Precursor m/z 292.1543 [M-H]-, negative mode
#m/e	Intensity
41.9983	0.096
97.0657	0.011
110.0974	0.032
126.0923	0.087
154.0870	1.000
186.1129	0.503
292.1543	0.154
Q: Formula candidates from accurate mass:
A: C17H24FNS (+0.8 ppm), C16H23NO4 (-3.9 ppm), C14H22F3NO2 (+4.5 ppm); 7 CHNOPSFCl formulas within 5 ppm
Q: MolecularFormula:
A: C16H23NO4
Q: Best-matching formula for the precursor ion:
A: C16H22NO4-
Q: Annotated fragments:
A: 186.1129 C9H16NO3-, 154.0870 C8H12NO2-, 41.9983 CNO-
Q: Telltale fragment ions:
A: 41.9983 = cyanate
Q: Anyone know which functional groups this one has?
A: ester; amide; phenol; methoxy; benzene ring
Q: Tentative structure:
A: CCCCCC(=O)NC(Cc1ccc(O)cc1)C(=O)OC
Q: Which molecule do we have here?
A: Defensamide
Q: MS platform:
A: Orbitrap ID-X, MSn scans merged into one pseudo-MS2
Q: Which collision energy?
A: NCE 15/20/40/60 merged
